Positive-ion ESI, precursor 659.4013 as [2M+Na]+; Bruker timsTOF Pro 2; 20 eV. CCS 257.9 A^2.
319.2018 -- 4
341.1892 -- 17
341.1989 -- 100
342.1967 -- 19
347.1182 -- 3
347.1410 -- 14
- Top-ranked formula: C17H26N4O2
- Precursor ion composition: C34H52N8NaO4+
